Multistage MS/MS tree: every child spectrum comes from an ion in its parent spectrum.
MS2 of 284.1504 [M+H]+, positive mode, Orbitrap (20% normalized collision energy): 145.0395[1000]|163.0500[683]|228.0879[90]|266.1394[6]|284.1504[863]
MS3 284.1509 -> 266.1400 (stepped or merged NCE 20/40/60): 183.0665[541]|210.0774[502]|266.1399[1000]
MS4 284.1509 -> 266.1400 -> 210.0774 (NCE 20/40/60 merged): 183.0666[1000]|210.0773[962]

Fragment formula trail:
C15H18N5O+ -(H2O)-> C15H16N5+ -(C4H8)-> C11H8N5+
1. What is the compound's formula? C15H17N5O
2. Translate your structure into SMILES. CC(C)Cn1cc(NC(=O)c2ncn3ccccc23)cn1
